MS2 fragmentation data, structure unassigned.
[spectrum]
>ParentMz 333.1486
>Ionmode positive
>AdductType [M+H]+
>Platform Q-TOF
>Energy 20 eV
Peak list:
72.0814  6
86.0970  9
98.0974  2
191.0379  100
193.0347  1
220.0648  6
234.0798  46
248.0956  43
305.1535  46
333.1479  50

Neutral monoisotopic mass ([M+H]+): 333.1486 - 1.0073 = 332.1413 Da
58 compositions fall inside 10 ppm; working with C17H21ClN4O (+2.8 ppm; RDBE 9).
Main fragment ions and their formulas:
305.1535 C16H22ClN4+, loss of carbon monoxide (CO)
248.0956 C13H15ClN3+, loss of C4H7NO
234.0798 C12H13ClN3+, loss of C5H9NO
191.0379 C10H8ClN2+, loss of C7H14N2O
86.0970 C5H12N+, loss of C12H10ClN3O
Fragment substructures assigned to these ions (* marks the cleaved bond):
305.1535 *CN(CCCN(*)CC)Cc1ccn(-c2ccc(Cl)cc2)n1
191.0379 *Cc1ccn(-c2ccc(Cl)cc2)n1
86.0970 *CCCN(*)CC
The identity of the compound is CCN1CCCN(Cc2ccn(-c3ccc(Cl)cc3)n2)CC1=O, formula C17H21ClN4O.
